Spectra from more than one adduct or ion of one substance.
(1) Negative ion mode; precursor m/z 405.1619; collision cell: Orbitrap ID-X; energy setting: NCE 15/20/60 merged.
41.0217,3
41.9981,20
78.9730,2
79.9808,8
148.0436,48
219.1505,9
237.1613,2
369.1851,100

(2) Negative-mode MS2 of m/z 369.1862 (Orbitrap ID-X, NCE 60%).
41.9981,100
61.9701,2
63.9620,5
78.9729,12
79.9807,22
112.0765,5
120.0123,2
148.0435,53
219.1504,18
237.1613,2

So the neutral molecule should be 370.1925 from 405.1619 as [M+Cl]-; 370.1935 from 369.1862 as [M-H]-.
formula: C18H30N2O4S
fragments: from the [M-H]- precursor, 219.1504 C13H19N2O-, 148.0435 C5H10NO2S-, 79.9807 H2NO2S-, 78.9729 HNO2S-, 41.9981 CNO-
smiles: O=C(NC1CCC(C(=O)NS(=O)(=O)CC2CCC2)CC1)C1CCCC1
